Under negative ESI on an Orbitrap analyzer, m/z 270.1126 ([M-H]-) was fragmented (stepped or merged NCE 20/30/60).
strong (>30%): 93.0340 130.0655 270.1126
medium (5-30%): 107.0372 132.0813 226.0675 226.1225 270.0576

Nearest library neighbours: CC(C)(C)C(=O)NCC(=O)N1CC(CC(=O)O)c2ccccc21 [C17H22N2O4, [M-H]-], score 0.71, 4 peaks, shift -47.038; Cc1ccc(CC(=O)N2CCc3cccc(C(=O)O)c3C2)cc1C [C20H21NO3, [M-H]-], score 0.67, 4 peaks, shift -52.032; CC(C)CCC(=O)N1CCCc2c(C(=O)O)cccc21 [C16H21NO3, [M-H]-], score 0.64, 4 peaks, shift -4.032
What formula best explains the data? C16H17NO3
How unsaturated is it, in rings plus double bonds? 9
Elucidated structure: Cc1ccoc1CN1CCc2c(cccc2C(=O)O)C1
